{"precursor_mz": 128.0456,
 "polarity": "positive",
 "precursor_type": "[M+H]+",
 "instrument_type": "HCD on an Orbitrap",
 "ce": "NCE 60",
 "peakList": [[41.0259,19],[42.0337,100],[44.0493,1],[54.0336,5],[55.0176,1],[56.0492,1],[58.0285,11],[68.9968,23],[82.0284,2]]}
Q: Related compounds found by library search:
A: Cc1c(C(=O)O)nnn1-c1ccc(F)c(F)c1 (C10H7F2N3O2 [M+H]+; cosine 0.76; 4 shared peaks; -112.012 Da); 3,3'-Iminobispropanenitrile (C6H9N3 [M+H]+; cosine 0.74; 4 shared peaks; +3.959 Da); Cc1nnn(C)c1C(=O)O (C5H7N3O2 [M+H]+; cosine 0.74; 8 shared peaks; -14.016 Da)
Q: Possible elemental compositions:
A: C4H5N3O2 (+1.2 ppm)
Q: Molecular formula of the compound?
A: C4H5N3O2
Q: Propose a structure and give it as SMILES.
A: n1nn(C)cc1C(=O)O
